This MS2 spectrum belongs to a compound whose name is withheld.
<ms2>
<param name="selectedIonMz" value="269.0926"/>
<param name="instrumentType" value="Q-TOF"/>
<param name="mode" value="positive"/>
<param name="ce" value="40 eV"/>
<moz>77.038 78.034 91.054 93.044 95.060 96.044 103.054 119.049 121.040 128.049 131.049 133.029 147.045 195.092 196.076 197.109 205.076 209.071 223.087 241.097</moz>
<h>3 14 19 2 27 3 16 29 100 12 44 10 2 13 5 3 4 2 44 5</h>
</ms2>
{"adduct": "[M+H]+", "neutral_mass": "268.0848", "precursor_ion": "C15H13N2O3+", "fragments": "223.087 C14H11N2O+, 131.049 C9H7O+, 121.040 C6H5N2O+, 119.049 C8H7O+, 95.060 C5H7N2+", "neutral_losses": "CH2O2 (formic acid (or H2O + CO)) to 223.087", "diagnostic_ions": "91.054 = benzyl/tropylium", "formula": "C15H12N2O3", "rdbe": "11", "groups": "lactone, amide, benzene ring, pyridine", "smiles": "O=C1OC(C(=O)Nc2cccnc2)Cc2ccccc21"}
